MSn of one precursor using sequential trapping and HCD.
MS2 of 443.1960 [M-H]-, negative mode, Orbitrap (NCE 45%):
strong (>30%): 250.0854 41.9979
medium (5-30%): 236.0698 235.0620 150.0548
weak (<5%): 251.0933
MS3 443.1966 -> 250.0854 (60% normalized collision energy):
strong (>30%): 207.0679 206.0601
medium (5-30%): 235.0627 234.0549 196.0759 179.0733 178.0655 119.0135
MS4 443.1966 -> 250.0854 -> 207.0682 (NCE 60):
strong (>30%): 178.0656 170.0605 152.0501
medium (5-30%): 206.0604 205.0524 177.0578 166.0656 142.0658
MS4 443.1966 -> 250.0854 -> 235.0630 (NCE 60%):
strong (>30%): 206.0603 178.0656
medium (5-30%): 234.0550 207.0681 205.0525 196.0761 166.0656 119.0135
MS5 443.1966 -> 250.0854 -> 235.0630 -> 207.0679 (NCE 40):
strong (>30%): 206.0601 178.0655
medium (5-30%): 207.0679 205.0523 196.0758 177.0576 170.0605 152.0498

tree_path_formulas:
C27H27N2O4- -(C11H15NO2)-> C16H12NO2- -(C2H3O)-> C14H9NO-
C27H27N2O4- -(C11H15NO2)-> C16H12NO2- -(CH3)-> C15H9NO2- -(CO)-> C14H9NO-
1. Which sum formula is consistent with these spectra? C27H28N2O4
2. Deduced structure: CCOc1ccc(C(CNC(=O)c2ccccc2OC)c2c[nH]c3ccccc23)cc1OC
